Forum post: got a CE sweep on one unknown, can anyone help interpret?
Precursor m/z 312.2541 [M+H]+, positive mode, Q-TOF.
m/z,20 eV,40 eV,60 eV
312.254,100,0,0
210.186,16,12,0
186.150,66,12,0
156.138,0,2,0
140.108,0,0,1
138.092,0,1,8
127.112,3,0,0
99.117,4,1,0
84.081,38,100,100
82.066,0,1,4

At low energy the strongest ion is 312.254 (C18H34NO3+), but at high energy 84.081 (C5H10N+) outgrows it.
{"fragments": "210.186 C13H24NO+; 186.150 C10H20NO2+; 84.081 C5H10N+", "formula": "C18H33NO3", "smiles": "C1(OCC2CCCO2)CCN(C(=O)C(CCC)CCC)CC1", "name": "1-{4-[(oxolan-2-yl)methoxy]piperidin-1-yl}-2-propylpentan-1-one"}
